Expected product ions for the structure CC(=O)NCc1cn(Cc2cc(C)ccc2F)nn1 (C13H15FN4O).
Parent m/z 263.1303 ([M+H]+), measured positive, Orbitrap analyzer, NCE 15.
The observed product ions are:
263.1305 999
221.1200 745
176.0872 718
123.0605 627
204.0935 145
193.1138 50
